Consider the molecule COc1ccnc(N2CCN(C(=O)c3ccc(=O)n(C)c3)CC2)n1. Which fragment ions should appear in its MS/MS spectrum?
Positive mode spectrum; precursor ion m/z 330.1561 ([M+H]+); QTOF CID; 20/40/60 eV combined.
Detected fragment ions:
- tall (over 30%): 136.0405 [C7H6NO2+]
- medium (5 to 30%): 95.0132 / 108.0450 [C6H6NO+] / 330.1561 [C16H20N5O3+]
